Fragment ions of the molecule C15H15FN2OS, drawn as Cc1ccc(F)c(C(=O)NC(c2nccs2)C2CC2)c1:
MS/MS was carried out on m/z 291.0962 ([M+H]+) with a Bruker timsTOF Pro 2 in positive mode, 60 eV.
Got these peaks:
83.0302 75
98.0065 230 C4H4NS+
99.0139 115 C4H5NS+
109.0453 158 C7H6F+
123.0144 999
136.0222 452
137.0358 125
138.0379 149
